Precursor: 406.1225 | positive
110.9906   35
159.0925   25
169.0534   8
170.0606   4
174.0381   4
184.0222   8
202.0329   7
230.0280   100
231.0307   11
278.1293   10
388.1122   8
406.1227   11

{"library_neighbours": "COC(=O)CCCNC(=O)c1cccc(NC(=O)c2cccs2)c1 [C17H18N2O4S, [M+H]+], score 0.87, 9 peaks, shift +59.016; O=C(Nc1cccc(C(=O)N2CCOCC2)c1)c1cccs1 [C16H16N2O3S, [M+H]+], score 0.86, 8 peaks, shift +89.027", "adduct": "[M+H]+", "candidate_formulas": "C22H19N3O3S (+1.3 ppm), C13H28ClN3O5S2 (-1.6 ppm), C21H22Cl2FN3 (-5.6 ppm), C17H17ClFN7O2 (+8.9 ppm); 167 CHNOPSFCl formulas within 10 ppm", "formula": "C22H19N3O3S", "fragments": "278.1293 C17H16N3O+, 230.0280 C12H8NO2S+, 184.0222 C11H6NS+, 159.0925 C10H11N2+, 110.9906 C5H3OS+", "smiles": "O=C(Nc1ccccc1N1CCCC1=O)c1cccc(NC(=O)c2cccs2)c1", "instrument": "Bruker timsTOF Pro 2", "collision_energy": "20/40/60 eV combined", "ccs": "190.8"}
